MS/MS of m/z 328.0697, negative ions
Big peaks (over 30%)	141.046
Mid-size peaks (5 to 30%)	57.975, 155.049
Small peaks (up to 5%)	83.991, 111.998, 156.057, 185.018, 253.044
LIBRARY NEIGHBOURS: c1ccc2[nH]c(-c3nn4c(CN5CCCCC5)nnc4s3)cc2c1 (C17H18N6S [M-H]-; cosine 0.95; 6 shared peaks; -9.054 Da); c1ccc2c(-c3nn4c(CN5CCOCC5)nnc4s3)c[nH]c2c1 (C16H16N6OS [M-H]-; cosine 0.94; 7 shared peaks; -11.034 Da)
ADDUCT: [M-H]-
CANDIDATE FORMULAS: C15H15N5S2 (+0.3 ppm), C11H20FNO5S2 (+0.9 ppm), C13H16ClN3O5 (-2.6 ppm); 35 CHNOPSFCl formulas within 5 ppm
FORMULA: C15H15N5S2
GROUPS: thioether, benzene ring, indole
SMILES: [nH]1c(-c2nn3c(CSCCC)nnc3s2)cc2ccccc12
INSTRUMENT: Orbitrap ID-X
COLLISION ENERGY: NCE 60%
